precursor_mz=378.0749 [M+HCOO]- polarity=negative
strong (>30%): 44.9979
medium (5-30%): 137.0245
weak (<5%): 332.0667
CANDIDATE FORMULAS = C17H16ClNO4 (-0.3 ppm), C18H11F4NO (-2.9 ppm), C11H11N9O2S (+3.2 ppm), C10H13ClFN7O3 (+4.4 ppm); 38 CHNOPSFCl formulas within 5 ppm
FORMULA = C17H16ClNO4
FRAGMENTS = 137.0245 C7H5O3-; 44.9979 CHO2-
GROUPS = amide; benzene ring; aryl chloride
SMILES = O=C(Cc1ccc(Cl)cc1)NCCOc1ccc2c(c1)OCO2
INSTRUMENT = Orbitrap ID-X
COLLISION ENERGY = NCE 15%
